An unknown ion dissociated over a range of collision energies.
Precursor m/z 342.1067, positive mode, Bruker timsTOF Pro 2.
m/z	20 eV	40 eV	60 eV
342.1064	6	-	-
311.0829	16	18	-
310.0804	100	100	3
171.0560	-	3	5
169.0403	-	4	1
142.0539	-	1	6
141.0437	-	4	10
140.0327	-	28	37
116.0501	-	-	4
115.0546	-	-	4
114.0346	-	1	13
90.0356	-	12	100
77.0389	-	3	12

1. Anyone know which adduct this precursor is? [M+H]+
2. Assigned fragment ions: 310.0804 C14H11F3N3O2+, 140.0327 C4H5F3NO+, 77.0389 C6H5+
3. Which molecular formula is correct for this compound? C15H14F3N3O3
4. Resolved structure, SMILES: COC(=O)c1cc(C(=O)N(C)CC(F)(F)F)n(-c2ccccc2)n1
